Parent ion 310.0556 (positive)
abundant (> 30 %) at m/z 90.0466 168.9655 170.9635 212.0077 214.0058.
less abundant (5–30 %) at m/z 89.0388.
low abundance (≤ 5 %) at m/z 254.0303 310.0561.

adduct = [M+H]+
formula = C13H16BrN3O
precursor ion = C13H17BrN3O+
fragments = 212.0077 C9H11BrN+; 168.9655 C7H6Br+; 90.0466 C7H6+; 89.0388 C7H5+
smiles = CCc1nc(CN(C)Cc2ccccc2Br)no1
instrument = Bruker timsTOF Pro 2
collision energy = 20/40/60 eV combined
ccs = 158.5
